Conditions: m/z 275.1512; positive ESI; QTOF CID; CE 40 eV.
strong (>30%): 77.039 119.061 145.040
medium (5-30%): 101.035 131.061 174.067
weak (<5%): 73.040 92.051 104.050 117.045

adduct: [M+H]+
formula: C14H18N4O2
diagnostic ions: 77.039 = phenyl
smiles: CC(C)(C)NC(=O)CNc1nc(-c2ccccc2)no1
name: N-tert-butyl-2-[(3-phenyl-1,2,4-oxadiazol-5-yl)amino]acetamide
